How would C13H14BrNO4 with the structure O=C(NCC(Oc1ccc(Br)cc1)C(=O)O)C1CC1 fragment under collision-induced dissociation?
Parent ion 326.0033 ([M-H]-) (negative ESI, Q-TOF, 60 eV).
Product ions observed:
strong (>30%): 78.9195 [Br-] 170.9450 [C6H4BrO-]
medium (5-30%): 83.0495 [C5H7O-] 84.0458 [C4H6NO-] 110.0619 [C6H8NO-]
weak (<5%): 85.0318
CCS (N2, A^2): 171.8
